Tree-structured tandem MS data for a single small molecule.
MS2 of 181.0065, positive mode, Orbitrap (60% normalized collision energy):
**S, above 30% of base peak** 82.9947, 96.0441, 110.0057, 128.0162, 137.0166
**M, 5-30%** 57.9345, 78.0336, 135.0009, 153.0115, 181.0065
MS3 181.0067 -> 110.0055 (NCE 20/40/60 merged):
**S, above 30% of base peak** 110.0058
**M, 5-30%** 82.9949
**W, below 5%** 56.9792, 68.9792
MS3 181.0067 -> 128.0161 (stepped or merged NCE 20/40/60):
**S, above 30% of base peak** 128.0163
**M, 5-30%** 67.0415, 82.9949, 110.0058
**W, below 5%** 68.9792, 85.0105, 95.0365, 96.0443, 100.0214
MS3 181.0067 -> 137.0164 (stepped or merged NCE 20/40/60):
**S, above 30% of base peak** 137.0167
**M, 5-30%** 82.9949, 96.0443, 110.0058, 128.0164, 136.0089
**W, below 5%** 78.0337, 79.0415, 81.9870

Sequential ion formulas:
C7H5N2O2S+ -(CO2)-> C6H5N2S+
Q: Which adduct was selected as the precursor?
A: [M+H]+
Q: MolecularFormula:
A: C7H4N2O2S
Q: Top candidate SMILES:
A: O=C(O)c1ccnc2ncsc12
